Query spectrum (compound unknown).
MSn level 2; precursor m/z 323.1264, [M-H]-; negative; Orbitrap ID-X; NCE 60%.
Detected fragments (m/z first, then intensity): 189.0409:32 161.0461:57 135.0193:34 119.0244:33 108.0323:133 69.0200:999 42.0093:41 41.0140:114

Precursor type [M-H]-; M(neutral) = 323.1264 + 1.0073 = 324.1337 Da.
Elemental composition C16H16N6O2 (+0.6 ppm, RDBE 12), picked from 27 formulas within 5 ppm.
Sub-formulas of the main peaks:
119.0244 C6H3N2O-, loss of C10H12N4O
108.0323 C3H2N5-, loss of C13H13NO2
69.0200 CHN4-, loss of C15H14N2O2
Portions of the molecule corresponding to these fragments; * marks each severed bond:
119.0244 *C(=O)Nc1cccnc1*
69.0200 *n1cnnn1
Solution: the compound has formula C16H16N6O2 and SMILES COc1ncccc1NC(=O)C(Cc1ccccc1)n1cnnn1.
